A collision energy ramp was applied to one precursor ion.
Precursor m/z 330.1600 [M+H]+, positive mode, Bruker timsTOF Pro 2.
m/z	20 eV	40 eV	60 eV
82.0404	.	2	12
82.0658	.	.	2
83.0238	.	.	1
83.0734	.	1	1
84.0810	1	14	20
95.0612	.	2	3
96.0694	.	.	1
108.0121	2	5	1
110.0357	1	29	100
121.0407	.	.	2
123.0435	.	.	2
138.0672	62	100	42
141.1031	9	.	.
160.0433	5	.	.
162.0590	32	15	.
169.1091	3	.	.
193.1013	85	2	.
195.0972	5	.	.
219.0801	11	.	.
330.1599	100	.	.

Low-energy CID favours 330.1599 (C13H24N5O3S+), whereas high-energy CID favours 110.0357 (C4H4N3O+).
Q: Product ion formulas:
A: 219.0801 C8H15N2O3S+; 193.1013 C7H17N2O2S+; 162.0590 C6H12NO2S+; 138.0672 C6H8N3O+; 110.0357 C4H4N3O+; 84.0810 C5H10N+; 82.0404 C3H4N3+
Q: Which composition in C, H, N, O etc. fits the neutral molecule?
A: C13H23N5O3S
Q: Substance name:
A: 3-(1-ethyl-1H-pyrazol-4-yl)-1-(1-methanesulfonylpiperidin-4-yl)-1-methylurea
Q: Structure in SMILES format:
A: CCn1cc(NC(=O)N(C)C2CCN(S(C)(=O)=O)CC2)cn1
